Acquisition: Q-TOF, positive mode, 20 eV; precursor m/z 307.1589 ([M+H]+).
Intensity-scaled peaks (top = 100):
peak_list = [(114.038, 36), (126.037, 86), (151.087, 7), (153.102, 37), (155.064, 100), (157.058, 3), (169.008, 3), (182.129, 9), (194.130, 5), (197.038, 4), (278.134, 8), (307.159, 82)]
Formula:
C15H22N4OS
Structure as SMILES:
Cc1nc(C)c(CNCC2CCOC2c2cnn(C)c2)s1
What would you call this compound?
[(2,4-dimethyl-1,3-thiazol-5-yl)methyl]({[2-(1-methyl-1H-pyrazol-4-yl)oxolan-3-yl]methyl})amine
